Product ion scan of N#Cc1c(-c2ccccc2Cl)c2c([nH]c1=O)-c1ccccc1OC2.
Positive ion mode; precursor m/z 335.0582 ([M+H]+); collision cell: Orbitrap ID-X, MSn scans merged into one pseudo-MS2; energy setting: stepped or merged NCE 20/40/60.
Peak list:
[89.0385, 0.09] [90.0463, 0.06] [118.0411, 0.14] [242.0839, 0.04] [253.0760, 0.10] [254.0838, 0.08] [271.0867, 0.24] [272.0946, 0.05] [299.0815, 0.09] [300.0893, 0.05] [307.0633, 0.06] [335.0580, 1.00]
